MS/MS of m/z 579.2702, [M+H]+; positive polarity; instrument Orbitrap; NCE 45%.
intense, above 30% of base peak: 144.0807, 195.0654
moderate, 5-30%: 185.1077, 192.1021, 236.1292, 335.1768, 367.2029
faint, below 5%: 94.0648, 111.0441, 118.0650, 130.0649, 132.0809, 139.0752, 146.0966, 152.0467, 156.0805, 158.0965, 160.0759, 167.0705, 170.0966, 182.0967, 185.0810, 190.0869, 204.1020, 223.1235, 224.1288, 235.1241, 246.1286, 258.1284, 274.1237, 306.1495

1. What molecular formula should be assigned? C32H38N2O8
2. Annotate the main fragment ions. 367.2029 C22H27N2O3+, 335.1768 C21H23N2O2+, 195.0654 C10H11O4+, 192.1021 C11H14NO2+, 144.0807 C10H10N+
3. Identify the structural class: Alkaloids and derivatives / Yohimbine alkaloids
4. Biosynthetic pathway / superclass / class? Alkaloids / Tryptophan alkaloids / Yohimbine-like alkaloids
5. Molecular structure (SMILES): COC(=O)C1C2CC3c4[nH]c5ccccc5c4CCN3CC2CC(OC(=O)c2cc(OC)c(OC)c(OC)c2)C1OC
6. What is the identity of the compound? Deserpidine
